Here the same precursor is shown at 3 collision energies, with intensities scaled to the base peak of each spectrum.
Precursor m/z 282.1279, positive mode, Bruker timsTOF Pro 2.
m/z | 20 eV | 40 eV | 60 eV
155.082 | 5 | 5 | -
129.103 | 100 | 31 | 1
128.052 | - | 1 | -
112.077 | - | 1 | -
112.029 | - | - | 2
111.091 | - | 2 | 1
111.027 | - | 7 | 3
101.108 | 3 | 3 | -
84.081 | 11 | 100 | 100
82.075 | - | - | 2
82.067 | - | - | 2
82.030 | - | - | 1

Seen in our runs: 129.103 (C6H13N2O+) tops the low-energy scan, 84.081 (C5H10N+) tops the high-energy scan.
1. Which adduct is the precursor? [M+H]+
2. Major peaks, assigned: 129.103 C6H13N2O+, 84.081 C5H10N+
3. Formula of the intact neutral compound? C13H19N3O2S
4. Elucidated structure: C1(=O)NCCCCC1NC(=O)NCCc1cccs1
